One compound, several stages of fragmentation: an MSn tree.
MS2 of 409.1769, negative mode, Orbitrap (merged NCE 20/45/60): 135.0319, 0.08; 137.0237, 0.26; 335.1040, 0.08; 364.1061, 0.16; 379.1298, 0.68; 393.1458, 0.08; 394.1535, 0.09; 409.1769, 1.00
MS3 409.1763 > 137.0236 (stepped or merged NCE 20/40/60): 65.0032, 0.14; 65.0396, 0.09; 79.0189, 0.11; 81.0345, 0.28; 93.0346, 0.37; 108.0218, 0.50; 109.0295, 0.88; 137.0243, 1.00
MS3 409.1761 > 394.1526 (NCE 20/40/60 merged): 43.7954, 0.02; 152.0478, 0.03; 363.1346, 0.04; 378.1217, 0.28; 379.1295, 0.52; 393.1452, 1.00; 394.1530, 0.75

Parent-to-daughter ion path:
C23H25N2O5- -(CH3)-> C22H22N2O5-
1. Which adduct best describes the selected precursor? [M-H]-
2. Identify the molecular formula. C23H26N2O5
3. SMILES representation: COc1cc(C(=O)Nc2ccc3c(c2)N(C(=O)C2CC2)CCC3)cc(OC)c1OC
